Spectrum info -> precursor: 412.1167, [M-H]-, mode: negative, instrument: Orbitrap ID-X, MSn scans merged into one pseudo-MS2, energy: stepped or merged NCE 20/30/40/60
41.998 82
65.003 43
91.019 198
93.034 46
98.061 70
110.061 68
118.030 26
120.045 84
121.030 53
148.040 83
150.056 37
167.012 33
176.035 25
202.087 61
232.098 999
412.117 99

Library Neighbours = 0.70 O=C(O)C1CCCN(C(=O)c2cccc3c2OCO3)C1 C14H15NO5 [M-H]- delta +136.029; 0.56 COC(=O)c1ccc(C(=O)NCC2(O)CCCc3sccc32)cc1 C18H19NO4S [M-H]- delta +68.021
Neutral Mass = 413.1255
Candidate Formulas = C20H20ClN5O3 (-3.6 ppm), C12H22Cl2FN9O2 (-4.3 ppm), C15H17F2N7O5 (-4.7 ppm); 85 CHNOPSFCl formulas within 5 ppm
Formula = C20H20ClN5O3
Fragments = 232.098 C13H14NO3-; 202.087 C12H12NO2-; 148.040 C8H6NO2-; 120.045 C7H6NO-; 110.061 C6H8NO-; 98.061 C5H8NO-; 91.019 C6H3O-; 41.998 CNO-
Smiles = O=C(NCc1ccc2c(c1)OCO2)C1CCCN(c2nnc3c(Cl)cccn23)C1
Name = N-[(2H-1,3-BENZODIOXOL-5-YL)METHYL]-1-{8-CHLORO-[1,2,4]TRIAZOLO[4,3-A]PYRIDIN-3-YL}PIPERIDINE-3-CARBOXAMIDE
